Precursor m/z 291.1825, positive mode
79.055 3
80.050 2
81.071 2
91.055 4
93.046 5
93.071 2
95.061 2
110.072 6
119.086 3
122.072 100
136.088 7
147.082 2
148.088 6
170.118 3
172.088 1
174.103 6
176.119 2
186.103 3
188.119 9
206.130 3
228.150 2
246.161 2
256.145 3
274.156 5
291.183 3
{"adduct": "[M+H]+", "formula": "C15H22N4O2", "smiles": "Cc1ccnc(N2CCC(C3OCCC3C(N)=O)CC2)n1", "instrument": "Bruker timsTOF Pro 2", "collision_energy": "40 eV", "ccs": "164.6"}
